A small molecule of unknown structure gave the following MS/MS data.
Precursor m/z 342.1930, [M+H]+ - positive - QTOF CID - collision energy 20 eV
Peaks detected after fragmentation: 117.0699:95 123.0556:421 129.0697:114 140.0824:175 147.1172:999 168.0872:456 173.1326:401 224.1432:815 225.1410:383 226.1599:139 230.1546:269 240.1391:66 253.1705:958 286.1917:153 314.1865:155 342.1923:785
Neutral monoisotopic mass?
341.1852
Elemental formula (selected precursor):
C18H24N5O2+
Propose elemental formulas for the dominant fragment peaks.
230.1546 C15H20NO+, 168.0872 C6H10N5O+, 147.1172 C11H15+, 129.0697 C10H9+, 117.0699 C9H9+
Annotation, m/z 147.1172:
C11H15+
Neutral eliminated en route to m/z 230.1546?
C3H4N4O
Empirical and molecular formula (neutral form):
C18H23N5O2
Note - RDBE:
10
Functional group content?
amide, benzene ring
Elucidated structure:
CC(C)Cc1ccc(CC(=O)N2CC(n3cc(C(N)=O)nn3)C2)cc1
Chemical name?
1-(1-{2-[4-(2-methylpropyl)phenyl]acetyl}azetidin-3-yl)-1H-1,2,3-triazole-4-carboxamide
